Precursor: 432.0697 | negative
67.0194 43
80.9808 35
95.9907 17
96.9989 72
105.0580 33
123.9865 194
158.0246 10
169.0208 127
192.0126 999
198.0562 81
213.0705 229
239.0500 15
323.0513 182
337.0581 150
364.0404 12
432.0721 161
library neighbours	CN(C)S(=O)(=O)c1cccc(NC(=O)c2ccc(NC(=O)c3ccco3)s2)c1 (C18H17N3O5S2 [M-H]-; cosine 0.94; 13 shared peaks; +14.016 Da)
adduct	[M-H]-
formula	C19H19N3O5S2
fragments	323.0513 C14H15N2O3S2-, 213.0705 C9H13N2O2S-, 192.0126 C9H6NO2S-, 169.0208 C7H7NO2S-, 123.9865 C5H2NOS-
groups	amide, sulfonamide, benzene ring, furan, thiophene
smiles	c1coc(C(=O)Nc2ccc(C(=O)Nc3cc(S(=O)(=O)N(C)C)ccc3C)s2)c1
instrument	Bruker timsTOF Pro 2
collision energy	40 eV
ccs	207.3
